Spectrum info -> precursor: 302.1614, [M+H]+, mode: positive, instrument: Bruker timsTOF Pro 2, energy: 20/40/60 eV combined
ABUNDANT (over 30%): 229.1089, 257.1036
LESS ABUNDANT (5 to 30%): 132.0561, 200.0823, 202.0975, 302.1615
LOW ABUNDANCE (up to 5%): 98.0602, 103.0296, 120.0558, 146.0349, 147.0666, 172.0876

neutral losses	C2H7N (dimethylamine or ethylamine) to 257.1036
formula	C15H19N5O2
groups	amide, pyridine, pyrimidine
smiles	c1(-c2ccc(NCC(=O)NCC)nc2)nc(C)c(C)c(=O)[nH]1
name	2-{[5-(4,5-dimethyl-6-oxo-1,6-dihydropyrimidin-2-yl)pyridin-2-yl]amino}-N-ethylacetamide
